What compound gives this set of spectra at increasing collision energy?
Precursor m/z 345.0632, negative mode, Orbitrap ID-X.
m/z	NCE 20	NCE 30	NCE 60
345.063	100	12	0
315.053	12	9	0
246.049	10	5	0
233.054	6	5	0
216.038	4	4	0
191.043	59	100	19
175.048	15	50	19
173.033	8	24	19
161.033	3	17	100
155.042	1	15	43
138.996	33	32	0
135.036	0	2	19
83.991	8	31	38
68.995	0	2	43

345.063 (C13H12F3N4O2S-) dominates at low energy and 161.033 (C6H4F3N2-) at high energy.
adduct	[M-H]-
fragments	315.053 C12H10F3N4OS-; 175.048 C7H6F3N2-; 173.033 C7H4F3N2-; 161.033 C6H4F3N2-; 155.042 C7H5F2N2-; 138.996 C5H3N2OS-; 83.991 C3H2NS-; 68.995 CF3-
formula	C13H13F3N4O2S
smiles	O=C(Cn1nc(C(F)(F)F)c2c1CCOC2)NCc1nccs1
